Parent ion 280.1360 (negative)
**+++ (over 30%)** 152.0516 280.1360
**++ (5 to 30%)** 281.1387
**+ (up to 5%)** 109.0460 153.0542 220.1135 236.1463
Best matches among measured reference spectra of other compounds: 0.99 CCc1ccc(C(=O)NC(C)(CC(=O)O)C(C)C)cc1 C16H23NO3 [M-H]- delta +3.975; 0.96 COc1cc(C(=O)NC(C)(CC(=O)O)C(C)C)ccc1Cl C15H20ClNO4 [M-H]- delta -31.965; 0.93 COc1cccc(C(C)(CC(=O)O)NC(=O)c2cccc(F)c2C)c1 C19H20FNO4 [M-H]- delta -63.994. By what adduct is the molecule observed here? [M-H]-. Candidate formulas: C15H20FNO3 (+2.0 ppm), C13H22F3NS (+2.7 ppm), C9H21FN5O2P (+5.6 ppm), C13H17F2N5 (-6.8 ppm), C8H17F2N7O2 (+7.5 ppm); 16 CHNOPSFCl formulas within 10 ppm. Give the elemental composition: C15H20FNO3. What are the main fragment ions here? 152.0516 C8H7FNO-. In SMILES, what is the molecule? CCC(CC)(CC(=O)O)NC(=O)c1ccc(F)cc1C. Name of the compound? 3-ethyl-3-[(4-fluoro-2-methylphenyl)formamido]pentanoic acid. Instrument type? Bruker timsTOF Pro 2. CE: 20/40/60 eV combined. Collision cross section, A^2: 166.5.
